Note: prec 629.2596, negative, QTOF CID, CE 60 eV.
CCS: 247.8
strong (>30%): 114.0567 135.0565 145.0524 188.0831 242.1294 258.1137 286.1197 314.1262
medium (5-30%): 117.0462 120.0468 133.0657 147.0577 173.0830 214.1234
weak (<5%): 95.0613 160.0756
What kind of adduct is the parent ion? [2M-H]-. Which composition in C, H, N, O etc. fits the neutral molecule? C15H17N5O3. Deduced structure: CC(C(=O)N1CCC(C(=O)O)C1)n1nnc(-c2ccccc2)n1.
